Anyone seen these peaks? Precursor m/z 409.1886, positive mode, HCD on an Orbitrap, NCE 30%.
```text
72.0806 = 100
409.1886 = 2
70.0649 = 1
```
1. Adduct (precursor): [M+H]+
2. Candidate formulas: C25H23F3N2 (0.0 ppm), C11H27ClF2N8O4 (+0.3 ppm), C13H29N8O3PS (-1.9 ppm), C22H24F4N2O (-2.8 ppm), C22H24N4O4 (+3.8 ppm); 60 CHNOPSFCl formulas within 5 ppm
3. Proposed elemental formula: C22H24N4O4
4. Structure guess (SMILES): CN(C)CCOc1cc(-c2cn[nH]c2)ccc1NC(=O)C1COc2ccccc2O1
